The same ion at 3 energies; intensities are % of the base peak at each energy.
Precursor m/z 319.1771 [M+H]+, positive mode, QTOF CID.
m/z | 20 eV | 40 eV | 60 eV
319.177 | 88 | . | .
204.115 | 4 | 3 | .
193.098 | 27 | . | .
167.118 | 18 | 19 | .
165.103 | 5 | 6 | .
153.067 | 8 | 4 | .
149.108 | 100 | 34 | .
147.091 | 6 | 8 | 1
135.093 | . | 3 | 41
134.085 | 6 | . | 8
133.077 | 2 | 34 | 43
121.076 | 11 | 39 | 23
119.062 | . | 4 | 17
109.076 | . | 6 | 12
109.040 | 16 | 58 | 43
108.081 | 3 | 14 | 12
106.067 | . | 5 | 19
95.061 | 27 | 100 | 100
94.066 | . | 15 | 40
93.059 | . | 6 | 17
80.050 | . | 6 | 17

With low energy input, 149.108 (C9H13N2+) is the prominent product ion; with high energy input, 95.061 (C5H7N2+) is.
{"fragments": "193.098 C10H13N2O2+; 167.118 C9H15N2O+; 149.108 C9H13N2+; 135.093 C8H11N2+; 133.077 C8H9N2+; 121.076 C7H9N2+; 119.062 C7H7N2+; 109.076 C6H9N2+", "formula": "C16H22N4O3", "smiles": "CCc1onc(C)c1NC(=O)C1CCCOC1c1cnn(C)c1"}
